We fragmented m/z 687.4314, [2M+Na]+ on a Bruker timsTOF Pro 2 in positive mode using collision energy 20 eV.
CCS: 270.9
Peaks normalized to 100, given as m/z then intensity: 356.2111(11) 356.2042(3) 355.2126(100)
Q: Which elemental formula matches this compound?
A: C18H28N4O2
Q: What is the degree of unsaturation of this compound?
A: 7
